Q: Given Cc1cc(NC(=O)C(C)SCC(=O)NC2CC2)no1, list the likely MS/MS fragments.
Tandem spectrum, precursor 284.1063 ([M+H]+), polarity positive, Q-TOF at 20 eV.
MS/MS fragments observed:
+++, > 30 %: 158.065 [C7H12NOS+]. ++, 5–30 %: 186.059 [C8H12NO2S+]; 199.056 [C8H11N2O2S+]; 160.061. +, ≤ 5 %: 130.070 [C6H12NS+]; 99.056 [C4H7N2O+].
